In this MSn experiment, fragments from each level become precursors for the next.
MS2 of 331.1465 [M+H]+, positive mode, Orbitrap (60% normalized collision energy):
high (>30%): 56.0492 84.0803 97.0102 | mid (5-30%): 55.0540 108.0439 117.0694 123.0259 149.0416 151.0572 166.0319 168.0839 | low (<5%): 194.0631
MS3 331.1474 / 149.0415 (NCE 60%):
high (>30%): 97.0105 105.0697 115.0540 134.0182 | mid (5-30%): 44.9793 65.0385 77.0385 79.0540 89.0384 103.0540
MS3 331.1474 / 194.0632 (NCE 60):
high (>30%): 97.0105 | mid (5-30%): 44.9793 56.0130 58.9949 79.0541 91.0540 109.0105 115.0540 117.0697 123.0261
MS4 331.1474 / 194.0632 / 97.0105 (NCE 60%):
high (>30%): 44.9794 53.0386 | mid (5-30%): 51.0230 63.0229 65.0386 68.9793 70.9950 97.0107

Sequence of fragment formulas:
C18H23N2O2S+, minus C9H14N2O2 gives C9H9S+
C18H23N2O2S+, minus C8H11NO gives C10H12NOS+, minus C5H7NO gives C5H5S+
formula	C18H22N2O2S
smiles	c1csc(C2CCN(C(=O)Nc3ccc(OCC)cc3)CC2)c1
name	N-(4-ethoxyphenyl)-4-(thiophen-2-yl)piperidine-1-carboxamide
